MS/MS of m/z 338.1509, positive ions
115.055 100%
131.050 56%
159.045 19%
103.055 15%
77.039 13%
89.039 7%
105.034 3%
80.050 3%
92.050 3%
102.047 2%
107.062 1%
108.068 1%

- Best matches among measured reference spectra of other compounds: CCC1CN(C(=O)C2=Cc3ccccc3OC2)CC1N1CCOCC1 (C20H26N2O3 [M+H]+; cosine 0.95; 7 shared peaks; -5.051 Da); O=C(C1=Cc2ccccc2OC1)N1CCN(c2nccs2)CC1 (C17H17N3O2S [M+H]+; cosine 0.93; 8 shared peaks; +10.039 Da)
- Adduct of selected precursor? [M+H]+
- Formulas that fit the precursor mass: C12H25ClN5O2P (+0.5 ppm), C19H19N3O3 (+2.9 ppm), C17H21F2N3S (+3.6 ppm), C14H28ClN3S2 (+6.8 ppm); 49 CHNOPSFCl formulas within 10 ppm
- Give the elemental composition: C19H19N3O3
- Molecular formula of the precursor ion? C19H20N3O3+
- Characteristic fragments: 77.039 = phenyl
- Translate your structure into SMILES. c1ccc2c(c1)C=C(C(=O)NCCC(=O)NCc1ccncc1)CO2
- What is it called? 3-[(2H-chromen-3-yl)formamido]-N-[(pyridin-4-yl)methyl]propanamide
- MS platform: Bruker timsTOF Pro 2
- Energy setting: 60 eV
- Collision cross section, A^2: 169.6
